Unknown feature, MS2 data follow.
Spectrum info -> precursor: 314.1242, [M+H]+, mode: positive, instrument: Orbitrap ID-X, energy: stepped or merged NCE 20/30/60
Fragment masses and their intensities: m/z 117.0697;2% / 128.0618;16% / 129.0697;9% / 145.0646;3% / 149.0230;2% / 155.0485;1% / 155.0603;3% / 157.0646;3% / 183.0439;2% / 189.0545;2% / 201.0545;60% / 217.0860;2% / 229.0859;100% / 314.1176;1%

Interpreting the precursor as [M+H]+ gives M = 314.1242 - 1.0073, i.e. 313.1169 Da.
The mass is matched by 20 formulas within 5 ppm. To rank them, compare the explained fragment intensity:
C15H15N5O3 -1.8 ppm, 100%
C8H21ClN7O2P -4.4 ppm, 99%
C13H17F2N5S -1.1 ppm, 95%
C10H18F3N5OS -4.8 ppm, 92%
C9H21Cl2N7O -4.9 ppm, 82%
Best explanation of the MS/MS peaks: C15H15N5O3 (-1.8 ppm, RDBE 11).
Candidate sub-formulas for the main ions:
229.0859 C14H13O3+, loss of CH3N5
201.0545 C12H9O3+, loss of C3H7N5
157.0646 C11H9O+, loss of C4H7N5O2
129.0697 C10H9+, loss of C5H7N5O3
128.0618 C10H8+, loss of C5H8N5O3
These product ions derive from CCOC(=O)c1ccc(-c2ccc(CNc3nn[nH]n3)o2)cc1, molecular formula C15H15N5O3.
